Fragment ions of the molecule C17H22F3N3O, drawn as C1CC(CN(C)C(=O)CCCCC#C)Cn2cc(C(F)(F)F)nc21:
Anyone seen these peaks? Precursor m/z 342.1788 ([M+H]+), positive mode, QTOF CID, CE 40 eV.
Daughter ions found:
79.055/9|81.071/11 C6H9+|84.082/9 C5H10N+|163.051/22|183.074/28|203.080/100 C9H10F3N2+|234.122/9 C10H15F3N3+|342.180/9 C17H23F3N3O+
Ion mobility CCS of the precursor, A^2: 173.7
